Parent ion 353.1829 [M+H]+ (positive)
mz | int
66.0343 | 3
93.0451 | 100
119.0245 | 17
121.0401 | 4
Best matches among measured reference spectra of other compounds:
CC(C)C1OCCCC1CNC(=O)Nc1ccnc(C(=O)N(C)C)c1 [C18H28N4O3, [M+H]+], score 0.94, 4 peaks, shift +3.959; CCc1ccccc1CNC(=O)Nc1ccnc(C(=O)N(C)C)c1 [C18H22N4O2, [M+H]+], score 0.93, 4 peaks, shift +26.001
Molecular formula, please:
C16H24N4O5
Exercise: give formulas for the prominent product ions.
121.0401 C6H5N2O+; 119.0245 C6H3N2O+; 93.0451 C5H5N2+
Any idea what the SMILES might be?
c1(NC(=O)NC(C)(COC)CC(=O)OC)ccnc(C(=O)N(C)C)c1
What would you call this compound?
methyl 3-({[2-(dimethylcarbamoyl)pyridin-4-yl]carbamoyl}amino)-4-methoxy-3-methylbutanoate
Which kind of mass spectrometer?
Bruker timsTOF Pro 2
CE:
60 eV
Collision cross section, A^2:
186.4
